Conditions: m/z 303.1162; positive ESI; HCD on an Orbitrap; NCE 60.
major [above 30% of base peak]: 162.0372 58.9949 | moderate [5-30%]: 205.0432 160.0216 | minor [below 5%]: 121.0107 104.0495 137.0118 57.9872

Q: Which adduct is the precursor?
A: [M+H]+
Q: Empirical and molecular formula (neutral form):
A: C16H18N2O2S
Q: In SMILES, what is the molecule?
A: CC1(NC(=O)c2cnc(-c3ccccc3)s2)CCOCC1
